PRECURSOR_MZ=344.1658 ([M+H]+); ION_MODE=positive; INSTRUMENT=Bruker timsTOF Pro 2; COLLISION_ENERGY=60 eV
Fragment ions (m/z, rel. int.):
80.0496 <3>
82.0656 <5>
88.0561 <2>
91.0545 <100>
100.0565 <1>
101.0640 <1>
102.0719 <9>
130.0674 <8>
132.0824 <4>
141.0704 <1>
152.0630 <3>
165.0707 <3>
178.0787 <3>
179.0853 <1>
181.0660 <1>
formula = C20H22FNO3
smiles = O=C(COc1ccccc1Cc1ccccc1)N1CC(F)CC1CO
